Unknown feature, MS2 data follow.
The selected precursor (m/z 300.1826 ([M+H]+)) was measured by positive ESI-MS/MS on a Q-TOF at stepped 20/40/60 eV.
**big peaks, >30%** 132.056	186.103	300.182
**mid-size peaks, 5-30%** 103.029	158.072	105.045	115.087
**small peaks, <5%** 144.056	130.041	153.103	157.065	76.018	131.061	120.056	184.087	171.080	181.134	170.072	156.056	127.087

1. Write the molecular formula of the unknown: C16H21N5O
2. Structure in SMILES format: CCN1CCN(C2CCN(c3ccc(C#N)cn3)CC2)C1=O
